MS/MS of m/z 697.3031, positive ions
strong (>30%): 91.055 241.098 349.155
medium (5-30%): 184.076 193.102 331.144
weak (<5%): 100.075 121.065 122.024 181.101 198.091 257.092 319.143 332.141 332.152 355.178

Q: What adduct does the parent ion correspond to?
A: [2M+H]+
Q: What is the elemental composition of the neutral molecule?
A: C21H20N2O3
Q: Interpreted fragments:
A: 349.155 C21H21N2O3+; 331.144 C21H19N2O2+; 241.098 C14H13N2O2+; 193.102 C15H13+; 91.055 C7H7+
Q: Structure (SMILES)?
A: O=C(NCc1cccc(COCc2ccccc2)c1)c1cc[nH]c(=O)c1
Q: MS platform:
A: Bruker timsTOF Pro 2
Q: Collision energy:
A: stepped 20/40/60 eV
Q: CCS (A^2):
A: 256.7
